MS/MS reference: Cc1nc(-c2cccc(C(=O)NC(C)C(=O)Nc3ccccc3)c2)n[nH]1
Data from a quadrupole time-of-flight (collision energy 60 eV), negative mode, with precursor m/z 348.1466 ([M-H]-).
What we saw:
mz,intensity,formula
92.0513,999,C6H6N-
157.0640,172,
158.0719,167,C9H8N3-
183.0675,322,C10H7N4-
184.0872,260,
211.0630,27,C11H7N4O-
Ion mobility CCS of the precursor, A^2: 185.4
